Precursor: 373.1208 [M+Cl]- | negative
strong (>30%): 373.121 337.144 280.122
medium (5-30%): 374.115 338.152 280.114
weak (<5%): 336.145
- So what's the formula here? C16H23ClN4O2
- Neutral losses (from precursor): Cl (a chlorine radical) to 338.152, ClH (hydrogen chloride) to 337.144
- Anyone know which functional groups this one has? amide; primary amine; tertiary amine; benzene ring; piperidine; aryl chloride
- Structure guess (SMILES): NCC(=O)NCC(=O)NC1CCN(Cc2ccc(Cl)cc2)CC1
- What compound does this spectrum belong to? 2-amino-N-[({1-[(4-chlorophenyl)methyl]piperidin-4-yl}carbamoyl)methyl]acetamide
- Instrument: Bruker timsTOF Pro 2
- CE: stepped 20/40/60 eV
- Collision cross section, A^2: 193.4
